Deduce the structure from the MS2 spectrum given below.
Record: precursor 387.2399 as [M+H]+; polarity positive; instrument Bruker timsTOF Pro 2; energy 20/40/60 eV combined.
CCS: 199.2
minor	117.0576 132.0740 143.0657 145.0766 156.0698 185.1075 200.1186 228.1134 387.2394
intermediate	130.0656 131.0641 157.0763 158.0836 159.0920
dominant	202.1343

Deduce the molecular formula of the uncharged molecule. C21H30N4O3. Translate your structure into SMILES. c12cc[nH]c1cccc2N1CCN(C(=O)NC(COC)C2CCOCC2)CC1.
